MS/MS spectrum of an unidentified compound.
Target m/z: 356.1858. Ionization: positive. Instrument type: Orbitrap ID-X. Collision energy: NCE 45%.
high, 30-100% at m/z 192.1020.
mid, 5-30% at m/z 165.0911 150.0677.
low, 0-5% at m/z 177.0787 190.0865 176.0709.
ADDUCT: [M+H]+
FORMULA: C21H25NO4
SMILES: COc1cc2c(cc1OC)C1Cc3ccc(OC)c(OC)c3CN1CC2
NAME: Rotundine
REPORTED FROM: Corydalis cava, Stephania venosa, Corydalis yanhusuo and 48 more
